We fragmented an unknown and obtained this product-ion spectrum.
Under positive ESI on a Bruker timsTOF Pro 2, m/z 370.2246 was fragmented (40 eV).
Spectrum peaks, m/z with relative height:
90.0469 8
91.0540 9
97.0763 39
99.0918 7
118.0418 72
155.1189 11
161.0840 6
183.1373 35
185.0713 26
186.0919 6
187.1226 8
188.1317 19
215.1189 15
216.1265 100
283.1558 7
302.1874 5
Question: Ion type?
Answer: [M+H]+
Question: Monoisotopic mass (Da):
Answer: 369.2165
Question: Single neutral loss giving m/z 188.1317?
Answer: C8H12N3O2
Question: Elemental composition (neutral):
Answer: C20H27N5O2
Question: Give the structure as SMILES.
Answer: CC(C)NC(=O)CN1CCN(C(=O)c2ccc(Cn3ccnc3)cc2)CC1
